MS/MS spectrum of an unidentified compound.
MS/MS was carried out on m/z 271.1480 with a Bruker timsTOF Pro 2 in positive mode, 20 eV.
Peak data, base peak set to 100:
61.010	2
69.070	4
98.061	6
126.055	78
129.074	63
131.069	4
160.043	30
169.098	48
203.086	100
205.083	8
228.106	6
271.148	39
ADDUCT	[M+H]+
FORMULA	C13H22N2O2S
SMILES	CN1CC(C(=O)NCCSC2CCCC2)CC1=O
